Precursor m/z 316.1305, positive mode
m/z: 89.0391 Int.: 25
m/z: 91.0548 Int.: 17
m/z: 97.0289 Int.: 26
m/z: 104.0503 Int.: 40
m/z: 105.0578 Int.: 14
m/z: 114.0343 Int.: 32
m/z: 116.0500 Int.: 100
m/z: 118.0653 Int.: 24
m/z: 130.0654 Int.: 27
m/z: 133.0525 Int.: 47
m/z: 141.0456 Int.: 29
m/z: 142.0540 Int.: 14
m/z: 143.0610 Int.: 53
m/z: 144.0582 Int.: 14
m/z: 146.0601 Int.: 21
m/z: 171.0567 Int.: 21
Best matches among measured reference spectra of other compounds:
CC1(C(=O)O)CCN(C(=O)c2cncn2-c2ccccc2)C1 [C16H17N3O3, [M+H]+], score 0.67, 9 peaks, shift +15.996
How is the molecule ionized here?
[M+H]+
Which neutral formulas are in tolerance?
C15H22ClNO4 (-1.6 ppm), C16H17N3O4 (+4.2 ppm), C13H19ClFN5O (-9.5 ppm); 43 CHNOPSFCl formulas within 10 ppm
Candidate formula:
C16H17N3O4
Any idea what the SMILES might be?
O(Cc1nnc(C2(OC)CCOC2)o1)c1ccc2[nH]ccc2c1
Which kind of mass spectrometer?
Bruker timsTOF Pro 2
Which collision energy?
60 eV
